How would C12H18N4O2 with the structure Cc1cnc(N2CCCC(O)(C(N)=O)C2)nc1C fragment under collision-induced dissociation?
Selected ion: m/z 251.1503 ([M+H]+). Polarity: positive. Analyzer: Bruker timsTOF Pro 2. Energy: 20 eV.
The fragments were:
s (30-100%): 251.1513; 206.1294
m (5-30%): 233.1408; 216.1141; 190.1347
w (0-5%): 136.0881
CCS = 153.5
